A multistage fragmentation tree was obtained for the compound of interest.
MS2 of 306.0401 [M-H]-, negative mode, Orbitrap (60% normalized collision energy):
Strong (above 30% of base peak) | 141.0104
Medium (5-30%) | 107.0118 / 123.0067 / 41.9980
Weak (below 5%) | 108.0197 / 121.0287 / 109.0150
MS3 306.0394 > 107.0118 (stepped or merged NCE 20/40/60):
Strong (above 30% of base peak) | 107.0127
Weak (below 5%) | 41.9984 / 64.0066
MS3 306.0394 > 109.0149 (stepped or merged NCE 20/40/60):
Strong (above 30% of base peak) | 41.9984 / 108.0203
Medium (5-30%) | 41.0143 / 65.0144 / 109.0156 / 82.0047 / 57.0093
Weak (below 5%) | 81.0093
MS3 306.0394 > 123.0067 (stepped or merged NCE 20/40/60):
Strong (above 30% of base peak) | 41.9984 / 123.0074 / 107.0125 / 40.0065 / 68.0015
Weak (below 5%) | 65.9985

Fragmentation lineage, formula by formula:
C12H9ClN5O3- -(C9H8ClNO2)-> C3HN4O-
formula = C12H10ClN5O3
smiles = Cc1cc(Cl)ccc1OCc1nc(-c2nonc2N)no1
name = 4-{5-[(4-chloro-2-methylphenoxy)methyl]-1,2,4-oxadiazol-3-yl}-1,2,5-oxadiazol-3-amine
